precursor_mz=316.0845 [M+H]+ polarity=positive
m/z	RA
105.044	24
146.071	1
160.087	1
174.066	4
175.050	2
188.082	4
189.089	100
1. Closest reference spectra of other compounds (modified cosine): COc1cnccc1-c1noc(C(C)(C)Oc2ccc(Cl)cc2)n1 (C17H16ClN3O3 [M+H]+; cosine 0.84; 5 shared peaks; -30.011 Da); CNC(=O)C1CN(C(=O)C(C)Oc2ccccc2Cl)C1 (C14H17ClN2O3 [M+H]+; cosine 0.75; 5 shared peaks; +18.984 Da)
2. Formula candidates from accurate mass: C16H14ClN3O2 (-0.7 ppm), C7H16ClFN7O2P (-1.1 ppm), C11H14ClF4N3O (+3.4 ppm), C12H15FN3O4P (-3.8 ppm); 23 CHNOPSFCl formulas within 5 ppm
3. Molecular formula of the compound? C16H14ClN3O2
4. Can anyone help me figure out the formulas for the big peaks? 189.089 C10H11N3O+; 188.082 C10H10N3O+; 174.066 C9H8N3O+
5. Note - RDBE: 11
6. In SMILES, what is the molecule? CC(C)(Oc1ccc(Cl)cc1)c1nc(-c2ccncc2)no1
7. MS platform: Orbitrap ID-X
8. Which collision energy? NCE 30
